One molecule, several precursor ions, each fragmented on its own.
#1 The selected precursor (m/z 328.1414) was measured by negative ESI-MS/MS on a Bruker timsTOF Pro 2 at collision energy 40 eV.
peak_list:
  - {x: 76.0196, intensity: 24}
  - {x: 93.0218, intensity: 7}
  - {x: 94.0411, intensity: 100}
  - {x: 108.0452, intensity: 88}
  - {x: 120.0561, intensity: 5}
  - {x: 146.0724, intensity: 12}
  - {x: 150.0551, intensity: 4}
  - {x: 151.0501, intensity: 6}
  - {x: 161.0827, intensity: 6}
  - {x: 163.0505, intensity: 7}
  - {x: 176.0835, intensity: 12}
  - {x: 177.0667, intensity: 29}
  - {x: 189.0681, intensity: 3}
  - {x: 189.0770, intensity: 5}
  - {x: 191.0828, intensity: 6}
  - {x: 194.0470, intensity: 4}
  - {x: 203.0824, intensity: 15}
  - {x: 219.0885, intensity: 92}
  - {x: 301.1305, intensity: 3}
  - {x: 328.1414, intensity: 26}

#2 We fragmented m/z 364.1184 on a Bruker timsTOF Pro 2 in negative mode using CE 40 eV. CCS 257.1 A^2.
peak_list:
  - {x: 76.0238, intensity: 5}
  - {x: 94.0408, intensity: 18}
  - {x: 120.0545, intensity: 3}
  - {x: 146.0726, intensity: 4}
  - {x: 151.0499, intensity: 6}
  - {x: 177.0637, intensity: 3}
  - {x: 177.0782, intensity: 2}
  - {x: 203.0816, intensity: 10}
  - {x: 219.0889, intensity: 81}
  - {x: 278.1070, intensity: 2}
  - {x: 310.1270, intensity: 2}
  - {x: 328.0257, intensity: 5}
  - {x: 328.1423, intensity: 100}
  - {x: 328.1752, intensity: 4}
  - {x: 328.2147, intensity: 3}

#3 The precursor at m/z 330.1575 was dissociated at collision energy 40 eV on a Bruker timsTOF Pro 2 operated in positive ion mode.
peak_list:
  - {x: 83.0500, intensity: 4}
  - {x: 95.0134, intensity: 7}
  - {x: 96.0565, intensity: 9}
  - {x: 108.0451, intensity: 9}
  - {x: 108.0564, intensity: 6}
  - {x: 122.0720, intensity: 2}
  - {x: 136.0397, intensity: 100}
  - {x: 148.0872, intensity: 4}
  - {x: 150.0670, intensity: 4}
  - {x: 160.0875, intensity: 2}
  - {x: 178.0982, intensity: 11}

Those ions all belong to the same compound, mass 329.1487 from 328.1414 as [M-H]-, 329.1490 from 364.1184 as [M+Cl]-, 329.1502 from 330.1575 as [M+H]+.
1. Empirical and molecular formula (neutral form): C16H19N5O3
2. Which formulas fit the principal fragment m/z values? from the [M+H]+ precursor, 178.0982 C9H12N3O+; 136.0397 C7H6NO2+; 108.0451 C6H6NO+; 96.0565 C4H6N3+; 95.0134 C5H3O2+
3. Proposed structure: COc1ccc(C(=O)NC2CCOCC2Nc2ccncn2)cn1
4. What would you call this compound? 6-methoxy-N-[(3S,4S)-3-[(pyrimidin-4-yl)amino]oxan-4-yl]pyridine-3-carboxamide
